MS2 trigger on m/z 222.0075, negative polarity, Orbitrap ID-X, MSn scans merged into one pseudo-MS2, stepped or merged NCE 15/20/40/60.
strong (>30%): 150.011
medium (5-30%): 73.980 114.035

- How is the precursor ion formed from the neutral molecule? [M-H]-
- Formulas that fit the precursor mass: C9H6ClN3O2 (-0.3 ppm), C8H6N3O3P (+0.4 ppm), C6H9NO6S (-1.3 ppm), C5H4F3N5S (+3.7 ppm), C7H10FNO2S2 (+4.8 ppm); 7 CHNOPSFCl formulas within 5 ppm
- Which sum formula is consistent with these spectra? C9H6ClN3O2
- How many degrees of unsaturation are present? 8
- Molecular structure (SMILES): O=C(O)c1cnnn1-c1ccccc1Cl
